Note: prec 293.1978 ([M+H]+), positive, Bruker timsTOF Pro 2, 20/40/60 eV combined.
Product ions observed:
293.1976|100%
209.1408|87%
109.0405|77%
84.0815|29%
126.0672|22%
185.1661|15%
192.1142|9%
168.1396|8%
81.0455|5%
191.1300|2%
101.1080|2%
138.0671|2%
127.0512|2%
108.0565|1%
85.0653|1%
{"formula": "C15H24N4O2", "smiles": "Cc1nc(C(=O)NC2CCN(C(=O)CC(C)C)CC2)c[nH]1"}
